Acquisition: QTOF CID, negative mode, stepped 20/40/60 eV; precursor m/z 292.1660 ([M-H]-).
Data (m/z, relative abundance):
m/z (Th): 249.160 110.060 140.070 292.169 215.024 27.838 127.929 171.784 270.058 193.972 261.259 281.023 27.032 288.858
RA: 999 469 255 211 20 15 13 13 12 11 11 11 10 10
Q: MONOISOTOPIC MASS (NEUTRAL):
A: 293.1739
Q: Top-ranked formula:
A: C15H23N3O3
Q: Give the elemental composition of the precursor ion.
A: C15H22N3O3-
Q: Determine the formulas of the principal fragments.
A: 110.060 C6H8NO-
Q: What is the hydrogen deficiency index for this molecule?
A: 6
Q: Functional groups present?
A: amide; pyrimidine
Q: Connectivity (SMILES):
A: CC(C)n1cc(CNC(=O)CCCC2CC2)c(=O)[nH]c1=O
